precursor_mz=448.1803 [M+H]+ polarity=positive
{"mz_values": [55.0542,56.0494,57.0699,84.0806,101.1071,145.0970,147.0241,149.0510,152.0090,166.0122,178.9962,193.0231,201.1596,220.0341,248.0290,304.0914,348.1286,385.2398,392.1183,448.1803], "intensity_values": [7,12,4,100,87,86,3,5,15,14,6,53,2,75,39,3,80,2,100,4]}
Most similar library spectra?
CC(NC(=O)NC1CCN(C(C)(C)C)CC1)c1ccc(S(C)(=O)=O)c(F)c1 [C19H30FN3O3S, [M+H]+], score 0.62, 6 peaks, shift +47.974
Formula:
C21H26FN5O3S
What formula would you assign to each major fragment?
392.1183 C17H19FN5O3S+, 348.1286 C16H19FN5OS+, 248.0290 C11H7FN3OS+, 220.0341 C10H7FN3S+, 145.0970 C6H13N2O2+, 101.1071 C5H13N2+, 84.0806 C5H10N+, 56.0494 C3H6N+
Functional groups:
tertiary amine, carbamate, benzene ring, piperidine, thiazole, aryl fluoride
Translate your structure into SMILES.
CC(C)(C)OC(=O)NC1CCN(C(c2cccc(F)c2)c2sc3ncnn3c2O)CC1
Instrument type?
Orbitrap ID-X
CE:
stepped or merged NCE 15/20/60
